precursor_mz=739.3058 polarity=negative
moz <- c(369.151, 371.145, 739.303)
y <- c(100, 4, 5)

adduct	[2M-H]-
neutral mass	370.1562
formula	C17H26N2O5S
instrument	Bruker timsTOF Pro 2
collision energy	20 eV
ccs	255.5
